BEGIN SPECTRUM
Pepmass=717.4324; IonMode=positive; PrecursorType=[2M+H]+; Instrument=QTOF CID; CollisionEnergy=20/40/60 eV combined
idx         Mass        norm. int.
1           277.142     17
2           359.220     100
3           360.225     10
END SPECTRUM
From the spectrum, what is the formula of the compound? C18H26N6O2
Label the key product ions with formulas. 359.220 C18H27N6O2+
Annotation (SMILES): CCc1nn(C)cc1NC(=O)c1cnn(CC(=O)NC2CCCCC2)c1
